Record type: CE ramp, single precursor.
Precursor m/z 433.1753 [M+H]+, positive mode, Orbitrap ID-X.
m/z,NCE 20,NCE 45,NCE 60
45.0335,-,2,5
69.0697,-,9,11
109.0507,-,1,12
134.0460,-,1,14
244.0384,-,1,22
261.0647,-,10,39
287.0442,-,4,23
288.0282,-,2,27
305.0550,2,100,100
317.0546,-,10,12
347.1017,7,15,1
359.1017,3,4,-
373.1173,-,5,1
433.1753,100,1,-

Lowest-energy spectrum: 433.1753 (C20H26ClN6O3+) on top. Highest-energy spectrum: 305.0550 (C12H10ClN6O2+) on top.
{"fragments": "347.1017 C15H16ClN6O2+, 317.0546 C13H10ClN6O2+, 305.0550 C12H10ClN6O2+, 288.0282 C12H7ClN5O2+, 287.0442 C12H8ClN6O+, 261.0647 C11H10ClN6+, 244.0384 C11H7ClN5+, 69.0697 C5H9+", "formula": "C20H25ClN6O3", "smiles": "CC(C)C(CO)Nc1nc(Nc2ccc(C(=O)O)c(Cl)c2)c2ncn(C(C)C)c2n1", "name": "Purvalanol B"}
